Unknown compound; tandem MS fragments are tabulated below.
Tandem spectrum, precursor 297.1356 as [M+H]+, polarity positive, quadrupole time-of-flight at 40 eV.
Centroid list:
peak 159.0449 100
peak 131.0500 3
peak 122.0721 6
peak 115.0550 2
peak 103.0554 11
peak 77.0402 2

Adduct [M+H]+ -> M = 297.1356 - 1.0073 = 296.1283 Da
Within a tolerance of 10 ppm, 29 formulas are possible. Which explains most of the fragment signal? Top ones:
C13H17FN4O3 -0.5 ppm, 100%
C9H16N10S +1.1 ppm, 100%
C14H21N2O3P -2.2 ppm, 100%
C16H16N4O2 +3.4 ppm, 100%
C11H17ClN8 +6.3 ppm, 100%
Spectrum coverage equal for C16H16N4O2 and C9H16N10S. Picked C16H16N4O2, +3.4 ppm, RDBE 11.
My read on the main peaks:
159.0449 C10H7O2+, loss of C6H10N4
122.0721 C6H8N3+, loss of C10H9NO2
103.0554 C8H7+, loss of C8H10N4O2
Formula C16H16N4O2 - structure Cc1c(C(=O)NCc2nncn2C2CC2)oc2ccccc12.
